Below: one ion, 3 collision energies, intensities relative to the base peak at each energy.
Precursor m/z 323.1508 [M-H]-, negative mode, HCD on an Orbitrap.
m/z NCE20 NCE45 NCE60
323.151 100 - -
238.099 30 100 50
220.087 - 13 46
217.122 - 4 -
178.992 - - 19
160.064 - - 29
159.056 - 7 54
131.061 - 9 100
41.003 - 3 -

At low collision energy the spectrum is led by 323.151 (C18H19N4O2-); at high energy, 131.061 (C8H7N2-) takes over.
Major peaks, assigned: 238.099 C14H12N3O-, 220.087 C14H10N3-, 160.064 C9H8N2O-, 159.056 C9H7N2O-, 131.061 C8H7N2-. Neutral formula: C18H20N4O2. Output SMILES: C(C(=O)Nc1ccc2c(c1)CCN2C(=O)c1cccnc1)C(C)N.
